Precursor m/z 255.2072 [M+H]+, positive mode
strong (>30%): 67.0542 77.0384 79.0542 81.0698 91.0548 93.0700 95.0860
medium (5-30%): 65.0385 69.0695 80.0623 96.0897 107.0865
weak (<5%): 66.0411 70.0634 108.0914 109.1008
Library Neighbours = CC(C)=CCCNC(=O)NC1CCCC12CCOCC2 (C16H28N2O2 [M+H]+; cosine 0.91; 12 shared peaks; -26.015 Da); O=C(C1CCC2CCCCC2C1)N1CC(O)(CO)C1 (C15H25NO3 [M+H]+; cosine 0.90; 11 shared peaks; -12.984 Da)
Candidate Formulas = C14H26N2O2 (+1.9 ppm), C7H23FN8O (+8.0 ppm)
Formula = C14H26N2O2
Name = 3-cyclopropyl-1-[1-(hydroxymethyl)-3,3,5-trimethylcyclohexyl]urea
Smiles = CC1CC(C)(C)CC(CO)(NC(=O)NC2CC2)C1
Instrument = Bruker timsTOF Pro 2
Collision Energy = 60 eV
Ccs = 158.7
